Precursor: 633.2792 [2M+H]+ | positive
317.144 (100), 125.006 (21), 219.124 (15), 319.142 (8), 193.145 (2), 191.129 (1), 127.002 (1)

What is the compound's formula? C16H20N4OS. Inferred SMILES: Cc1ccsc1C(=O)N1CCC(c2nnc3n2CCC3)CC1. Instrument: Bruker timsTOF Pro 2. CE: 20/40/60 eV combined. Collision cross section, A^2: 242.1.
